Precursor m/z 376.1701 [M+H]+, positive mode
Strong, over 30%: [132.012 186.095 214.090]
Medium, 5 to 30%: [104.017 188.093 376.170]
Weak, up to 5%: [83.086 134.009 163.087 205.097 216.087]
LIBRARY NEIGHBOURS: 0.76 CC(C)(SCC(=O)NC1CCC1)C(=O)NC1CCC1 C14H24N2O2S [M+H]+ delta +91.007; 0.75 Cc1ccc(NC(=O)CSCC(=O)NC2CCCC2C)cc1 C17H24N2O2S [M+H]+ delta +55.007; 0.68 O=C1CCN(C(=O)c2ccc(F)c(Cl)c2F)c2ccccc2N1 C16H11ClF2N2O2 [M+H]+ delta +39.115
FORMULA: C19H25N3O3S
SMILES: CCOc1ccccc1-c1noc(CSCC(=O)NC2CCCCC2)n1
INSTRUMENT: Bruker timsTOF Pro 2
COLLISION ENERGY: 20 eV
CCS: 189.0
